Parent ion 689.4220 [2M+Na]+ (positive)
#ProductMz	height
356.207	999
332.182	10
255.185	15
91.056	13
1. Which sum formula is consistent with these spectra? C17H27N5O2
2. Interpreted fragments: 356.207 C17H27N5NaO2+
3. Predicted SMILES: CC1CC(N2CCOCC2)CN1C(=O)NC1CCCn2nccc21
4. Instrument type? Bruker timsTOF Pro 2
5. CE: stepped 20/40/60 eV
6. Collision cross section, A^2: 258.9
